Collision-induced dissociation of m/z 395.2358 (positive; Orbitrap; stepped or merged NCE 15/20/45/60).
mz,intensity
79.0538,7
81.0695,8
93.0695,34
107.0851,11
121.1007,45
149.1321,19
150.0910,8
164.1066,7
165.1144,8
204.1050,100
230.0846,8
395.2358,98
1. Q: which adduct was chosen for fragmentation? [M+H]+
2. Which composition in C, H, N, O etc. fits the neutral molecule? C21H34N2O3S
3. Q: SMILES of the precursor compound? O=C(NCC12CC3CC(CC(C3)C1)C2)N1CCC2(CC1)CCS(=O)(=O)CC2
